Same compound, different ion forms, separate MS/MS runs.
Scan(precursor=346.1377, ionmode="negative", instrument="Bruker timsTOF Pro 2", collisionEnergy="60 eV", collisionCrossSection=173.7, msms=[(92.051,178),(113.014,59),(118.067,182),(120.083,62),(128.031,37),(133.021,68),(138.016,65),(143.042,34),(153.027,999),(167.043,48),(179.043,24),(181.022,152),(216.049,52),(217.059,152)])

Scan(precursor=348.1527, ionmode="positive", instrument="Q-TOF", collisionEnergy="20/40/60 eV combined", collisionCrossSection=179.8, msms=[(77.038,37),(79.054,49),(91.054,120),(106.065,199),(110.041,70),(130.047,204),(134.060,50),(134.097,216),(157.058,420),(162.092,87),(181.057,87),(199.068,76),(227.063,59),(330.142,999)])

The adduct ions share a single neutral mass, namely 347.1450 from 346.1377 as [M-H]-, 347.1454 from 348.1527 as [M+H]+.
- Determine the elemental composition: C18H19F2N3O2
- MS2 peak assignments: from the [M-H]- precursor, 181.022 C8H3F2N2O-, 153.027 C7H3F2N2-, 138.016 C7H2F2N-, 133.021 C7H2FN2-, 118.067 C8H8N-
- Candidate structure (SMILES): c1c(F)c(F)cc(NCC(=O)N(CC)c2ccccc2)c1NC(C)=O
